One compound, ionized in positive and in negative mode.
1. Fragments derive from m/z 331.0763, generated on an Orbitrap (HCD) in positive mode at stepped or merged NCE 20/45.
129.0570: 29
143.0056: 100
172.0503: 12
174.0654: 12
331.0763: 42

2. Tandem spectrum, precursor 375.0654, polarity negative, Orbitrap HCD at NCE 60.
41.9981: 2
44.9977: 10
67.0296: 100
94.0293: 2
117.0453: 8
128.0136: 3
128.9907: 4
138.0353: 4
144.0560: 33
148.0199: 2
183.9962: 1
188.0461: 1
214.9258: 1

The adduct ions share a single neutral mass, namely 330.0690 from 331.0763 as [M+H]+, 330.0672 from 375.0654 as [M+HCOO]-.
1. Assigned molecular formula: C16H12ClFN4O
2. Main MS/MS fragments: from the [M+HCOO]- precursor, 144.0560 C8H6N3-; 128.9907 C6H3ClF-; 128.0136 C8H2NO-; 117.0453 C7H5N2-; 67.0296 C3H3N2-
3. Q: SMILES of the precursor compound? O=C(NCc1ccc(F)c(Cl)c1)c1ccc(-n2cccn2)nc1
